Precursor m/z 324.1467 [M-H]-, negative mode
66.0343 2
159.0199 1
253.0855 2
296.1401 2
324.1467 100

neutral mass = 325.1539
candidate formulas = C17H19N5O2 (+0.3 ppm), C11H25Cl2N7 (-2.7 ppm), C12H20ClN9 (+2.9 ppm), C14H20FN5O3 (-3.2 ppm), C12H19F4N5O (+4.3 ppm); 15 CHNOPSFCl formulas within 5 ppm
formula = C17H19N5O2
groups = amide, benzene ring
smiles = CC(C)n1nnc2ccc(NC(=O)CCn3cccc3)cc2c1=O
instrument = Orbitrap ID-X
collision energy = 20% (normalized)
